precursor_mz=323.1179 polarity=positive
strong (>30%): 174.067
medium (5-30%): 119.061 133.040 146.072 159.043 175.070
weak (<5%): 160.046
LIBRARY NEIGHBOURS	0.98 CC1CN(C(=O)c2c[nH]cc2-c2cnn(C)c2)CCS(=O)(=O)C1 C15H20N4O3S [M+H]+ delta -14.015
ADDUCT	[M+H]+
NEUTRAL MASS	322.1100
FORMULA	C14H18N4O3S
PRECURSOR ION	C14H19N4O3S+
FRAGMENTS	174.067 C9H8N3O+, 146.072 C8H8N3+, 133.040 C7H5N2O+, 119.061 C7H7N2+
SMILES	CC1CN(C(=O)c2c[nH]cc2-c2cnn(C)c2)CCS1(=O)=O
INSTRUMENT	Bruker timsTOF Pro 2
COLLISION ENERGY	40 eV
CCS	172.0
